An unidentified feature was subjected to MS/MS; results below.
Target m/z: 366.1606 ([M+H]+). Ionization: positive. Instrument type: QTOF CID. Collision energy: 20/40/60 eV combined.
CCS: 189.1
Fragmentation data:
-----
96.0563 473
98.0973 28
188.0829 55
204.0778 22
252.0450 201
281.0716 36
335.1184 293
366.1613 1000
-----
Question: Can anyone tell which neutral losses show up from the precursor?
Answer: CH5N (methylamine) to 335.1184
Question: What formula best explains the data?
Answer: C16H23N5O3S
Question: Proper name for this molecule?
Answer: methyl[(1-{4-[(1-methyl-1H-1,2,4-triazol-5-yl)methoxy]benzenesulfonyl}pyrrolidin-2-yl)methyl]amine
Question: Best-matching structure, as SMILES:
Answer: CNCC1CCCN1S(=O)(=O)c1ccc(OCc2ncnn2C)cc1
